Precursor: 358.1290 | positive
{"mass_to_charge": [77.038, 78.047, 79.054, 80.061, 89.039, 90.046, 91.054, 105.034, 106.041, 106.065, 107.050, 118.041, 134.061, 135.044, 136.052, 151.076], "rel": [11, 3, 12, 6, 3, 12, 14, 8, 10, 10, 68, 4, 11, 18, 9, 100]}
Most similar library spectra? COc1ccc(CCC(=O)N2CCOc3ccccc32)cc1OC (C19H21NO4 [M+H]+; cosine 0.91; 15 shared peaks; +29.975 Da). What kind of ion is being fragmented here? [M+H]+. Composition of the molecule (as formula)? C19H19NO6. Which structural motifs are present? carboxylic acid; amide; methoxy; benzene ring. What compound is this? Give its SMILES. c1cccc2c1N(C(=O)Cc1ccc(OC)c(OC)c1)CC(C(=O)O)O2. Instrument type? Bruker timsTOF Pro 2. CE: 60 eV. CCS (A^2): 182.4.
